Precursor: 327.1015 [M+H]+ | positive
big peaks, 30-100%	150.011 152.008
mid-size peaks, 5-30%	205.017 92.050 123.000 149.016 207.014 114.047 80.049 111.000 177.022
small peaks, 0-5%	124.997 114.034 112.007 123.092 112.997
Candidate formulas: C12H12F2N6O3 (+1.0 ppm), C17H15ClN4O (+2.4 ppm), C19H15FO4 (-3.7 ppm), C15H19O6P (+7.0 ppm), C12H12F6N4 (-7.3 ppm); 76 CHNOPSFCl formulas within 10 ppm. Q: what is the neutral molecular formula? C17H15ClN4O. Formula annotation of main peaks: 205.017 C10H6ClN2O+, 92.050 C6H6N+, 80.049 C5H6N+. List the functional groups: amide; benzene ring; pyridine; pyrazole; aryl chloride. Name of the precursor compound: 3-(4-chlorophenyl)-N-methyl-N-[(pyridin-2-yl)methyl]-1H-pyrazole-5-carboxamide. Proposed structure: CN(Cc1ccccn1)C(=O)c1cc(-c2ccc(Cl)cc2)n[nH]1. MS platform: Bruker timsTOF Pro 2. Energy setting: 60 eV. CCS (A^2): 180.9.
